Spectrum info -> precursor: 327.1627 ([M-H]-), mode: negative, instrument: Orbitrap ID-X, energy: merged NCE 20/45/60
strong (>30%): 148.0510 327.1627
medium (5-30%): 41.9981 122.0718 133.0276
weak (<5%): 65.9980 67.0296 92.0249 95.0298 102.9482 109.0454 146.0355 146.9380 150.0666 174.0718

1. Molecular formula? C18H21FN4O
2. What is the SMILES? CCc1ncc(NC(=O)N2CCC(Cc3ccc(F)cc3)C2)cn1
